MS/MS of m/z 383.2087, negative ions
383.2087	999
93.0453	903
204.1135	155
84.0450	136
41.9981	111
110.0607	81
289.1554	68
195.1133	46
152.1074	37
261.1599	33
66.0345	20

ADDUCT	[M-H]-
FORMULA	C21H28N4O3
SMILES	O=C(Nc1ccccn1)C1CCN(C(=O)C2CCN(C(=O)C3CC3)CC2)CC1
INSTRUMENT	Orbitrap ID-X
COLLISION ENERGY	NCE 20/45/60 merged
